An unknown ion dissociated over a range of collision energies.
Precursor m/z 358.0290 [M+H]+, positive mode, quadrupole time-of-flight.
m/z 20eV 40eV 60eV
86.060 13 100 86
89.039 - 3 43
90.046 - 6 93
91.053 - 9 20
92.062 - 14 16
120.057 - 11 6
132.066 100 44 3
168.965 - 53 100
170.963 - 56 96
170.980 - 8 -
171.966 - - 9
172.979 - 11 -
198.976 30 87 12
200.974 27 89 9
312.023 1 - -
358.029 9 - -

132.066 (C5H10NO3+) dominates at low energy and 168.965 (C7H6Br+) at high energy.
MS2 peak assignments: 198.976 C8H8BrO+, 168.965 C7H6Br+, 132.066 C5H10NO3+, 120.057 C8H8O+, 92.062 C7H8+, 90.046 C7H6+, 89.039 C7H5+, 86.060 C4H8NO+. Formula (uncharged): C14H16BrNO5. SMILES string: COc1ccc(Br)cc1CC(=O)N1CCOCC1C(=O)O. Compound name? 4-[2-(5-bromo-2-methoxyphenyl)acetyl]morpholine-3-carboxylic acid.
